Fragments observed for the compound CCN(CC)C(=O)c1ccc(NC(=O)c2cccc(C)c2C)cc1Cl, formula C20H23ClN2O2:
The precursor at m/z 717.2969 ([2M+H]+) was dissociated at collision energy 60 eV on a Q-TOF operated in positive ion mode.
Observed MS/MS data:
{"peak_list": {"72.0453": [4, "C3H6NO+"], "100.0768": [10, "C5H10NO+"], "133.0655": [61, "C9H9O+"], "286.0633": [19, "C16H13ClNO2+"], "359.1526": [100, "C20H24ClN2O2+"]}}
Collision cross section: 270.0
